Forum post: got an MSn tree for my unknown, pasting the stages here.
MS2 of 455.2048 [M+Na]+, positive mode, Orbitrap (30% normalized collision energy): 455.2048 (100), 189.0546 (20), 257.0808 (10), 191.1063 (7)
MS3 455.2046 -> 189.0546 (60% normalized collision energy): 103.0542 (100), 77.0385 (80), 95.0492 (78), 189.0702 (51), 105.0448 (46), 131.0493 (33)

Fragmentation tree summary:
C24H32NaO7+ -(C13H23NaO4)-> C11H9O3+
Anyone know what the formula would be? C24H32O7
Classification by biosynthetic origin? Shikimates and Phenylpropanoids > Lignans
In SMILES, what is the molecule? COCC(Cc1ccc(OC)c(OC)c1)C(COC)Cc1cc(OC)c2c(c1)OCO2
Structure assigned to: Niranthin
Commonly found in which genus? Phyllanthus
